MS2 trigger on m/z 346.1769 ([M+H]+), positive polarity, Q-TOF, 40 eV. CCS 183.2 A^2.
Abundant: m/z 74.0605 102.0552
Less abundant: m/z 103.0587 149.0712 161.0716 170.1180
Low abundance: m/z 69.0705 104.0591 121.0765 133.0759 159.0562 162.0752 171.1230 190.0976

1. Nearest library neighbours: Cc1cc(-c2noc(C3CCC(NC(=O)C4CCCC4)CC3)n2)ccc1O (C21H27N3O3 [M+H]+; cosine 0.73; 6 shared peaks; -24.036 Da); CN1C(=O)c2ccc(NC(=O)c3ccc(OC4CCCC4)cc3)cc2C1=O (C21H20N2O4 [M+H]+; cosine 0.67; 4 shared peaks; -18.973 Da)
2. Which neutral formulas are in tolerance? C18H23N3O4 (+2.2 ppm), C16H28FN3S2 (-3.6 ppm), C18H23F4NO (-5.7 ppm); 47 CHNOPSFCl formulas within 10 ppm
3. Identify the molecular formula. C18H23N3O4
4. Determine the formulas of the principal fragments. 161.0716 C9H9N2O+, 102.0552 C4H8NO2+, 74.0605 C3H8NO+
5. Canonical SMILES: COC(=O)CN(CC(=O)N1CC(=O)Nc2ccccc21)C1CCCC1
